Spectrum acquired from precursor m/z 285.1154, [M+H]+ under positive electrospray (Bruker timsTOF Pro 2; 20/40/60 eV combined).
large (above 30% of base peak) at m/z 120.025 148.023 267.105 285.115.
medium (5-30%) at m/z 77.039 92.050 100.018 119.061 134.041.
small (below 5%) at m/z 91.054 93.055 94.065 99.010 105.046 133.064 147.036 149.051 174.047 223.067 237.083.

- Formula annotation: C15H13FN4O
- Fragment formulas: 267.105 C15H12FN4+; 147.036 C8H4FN2+; 120.025 C7H3FN+; 119.061 C7H7N2+; 100.018 C7H2N+; 77.039 C6H5+
- Neutral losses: H2O (water) to 267.105
- Which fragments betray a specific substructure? 77.039 = phenyl
- Note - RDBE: 11
- SMILES: c1(C(=O)Nc2[nH]nc(C3CC3)c2C)ccc(F)c(C#N)c1
- Proposed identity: 3-cyano-N-(3-cyclopropyl-4-methyl-1H-pyrazol-5-yl)-4-fluorobenzamide
